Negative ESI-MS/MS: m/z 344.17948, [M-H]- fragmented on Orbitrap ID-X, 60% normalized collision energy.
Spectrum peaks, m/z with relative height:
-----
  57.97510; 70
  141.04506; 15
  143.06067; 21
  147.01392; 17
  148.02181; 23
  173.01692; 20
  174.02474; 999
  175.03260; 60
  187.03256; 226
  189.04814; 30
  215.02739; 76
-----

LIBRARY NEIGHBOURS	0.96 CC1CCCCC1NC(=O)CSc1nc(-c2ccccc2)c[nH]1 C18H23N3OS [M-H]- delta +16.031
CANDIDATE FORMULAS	C13H30Cl2FN5 (+1.5 ppm), C19H27N3OS (-2.1 ppm), C21H28ClNO (+2.4 ppm), C11H29ClFN7S (-2.9 ppm); 19 CHNOPSFCl formulas within 5 ppm
FORMULA	C19H27N3OS
GROUPS	amide; thioether; benzene ring; imidazole
SMILES	c1cccc(-c2cnc(SCC(=O)NC(C)(C)CC(C)(C)C)[nH]2)c1
NAME	2-[(5-phenyl-1H-imidazol-2-yl)sulfanyl]-N-(2,4,4-trimethylpentan-2-yl)acetamide
